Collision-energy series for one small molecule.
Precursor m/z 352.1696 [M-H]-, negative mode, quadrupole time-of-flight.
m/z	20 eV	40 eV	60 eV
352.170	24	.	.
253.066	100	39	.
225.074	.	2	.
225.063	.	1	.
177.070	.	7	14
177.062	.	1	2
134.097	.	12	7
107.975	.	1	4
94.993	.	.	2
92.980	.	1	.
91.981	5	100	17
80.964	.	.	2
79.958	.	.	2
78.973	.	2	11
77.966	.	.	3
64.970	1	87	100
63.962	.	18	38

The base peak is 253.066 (C11H13N2O3S-) when the collision energy is low and 64.970 (HO2S-) when it is high.
Suggest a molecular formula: C17H27N3O3S. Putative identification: 2-{[(4-methylpiperidin-1-yl)sulfonyl]amino}-N-(2,4,6-trimethylphenyl)acetamide. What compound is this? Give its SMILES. Cc1cc(C)c(NC(=O)CNS(=O)(=O)N2CCC(C)CC2)c(C)c1.
